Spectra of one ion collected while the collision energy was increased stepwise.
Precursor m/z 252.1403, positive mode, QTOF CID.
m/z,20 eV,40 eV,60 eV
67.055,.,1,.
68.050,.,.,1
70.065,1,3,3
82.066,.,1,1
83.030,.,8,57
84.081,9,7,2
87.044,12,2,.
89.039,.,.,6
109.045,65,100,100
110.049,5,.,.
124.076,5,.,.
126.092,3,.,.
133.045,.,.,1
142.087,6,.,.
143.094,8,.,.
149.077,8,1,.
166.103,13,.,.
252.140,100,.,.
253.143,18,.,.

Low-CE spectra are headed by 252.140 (C14H19FNO2+); high-CE spectra are headed by 109.045 (C7H6F+).
Which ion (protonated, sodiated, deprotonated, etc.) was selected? [M+H]+
Formula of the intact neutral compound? C14H18FNO2
Give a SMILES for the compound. O=C(O)CCCN(Cc1cccc(F)c1)C1CC1
